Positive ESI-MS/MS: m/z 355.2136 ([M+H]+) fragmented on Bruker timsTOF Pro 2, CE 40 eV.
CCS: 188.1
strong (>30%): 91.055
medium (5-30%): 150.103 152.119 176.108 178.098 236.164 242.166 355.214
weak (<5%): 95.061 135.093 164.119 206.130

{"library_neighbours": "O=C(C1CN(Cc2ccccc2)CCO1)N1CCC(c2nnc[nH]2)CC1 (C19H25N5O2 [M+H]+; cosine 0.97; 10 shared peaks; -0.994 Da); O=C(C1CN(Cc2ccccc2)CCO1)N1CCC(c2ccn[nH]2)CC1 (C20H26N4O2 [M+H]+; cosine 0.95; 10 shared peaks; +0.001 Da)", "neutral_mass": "354.2056", "formula": "C20H26N4O2", "diagnostic_ions": "91.055 = benzyl/tropylium", "smiles": "O=C(C1CN(Cc2ccccc2)CCO1)N1CCC(c2c[nH]cn2)CC1"}
